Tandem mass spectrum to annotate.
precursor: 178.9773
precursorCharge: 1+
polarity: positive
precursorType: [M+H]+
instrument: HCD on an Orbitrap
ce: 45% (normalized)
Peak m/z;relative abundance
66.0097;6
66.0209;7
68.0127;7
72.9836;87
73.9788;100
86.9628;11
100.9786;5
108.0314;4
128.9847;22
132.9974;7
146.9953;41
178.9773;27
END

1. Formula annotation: C5H4Cl2N2O
2. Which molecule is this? 3,6-dichloro-4-methoxypyridazine
3. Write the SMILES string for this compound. COc1cc(Cl)nnc1Cl
